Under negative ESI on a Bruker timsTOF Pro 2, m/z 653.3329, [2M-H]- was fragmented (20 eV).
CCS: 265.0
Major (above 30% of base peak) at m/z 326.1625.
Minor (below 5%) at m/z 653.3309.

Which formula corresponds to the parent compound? C17H21N5O2
Key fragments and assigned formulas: 326.1625 C17H20N5O2-
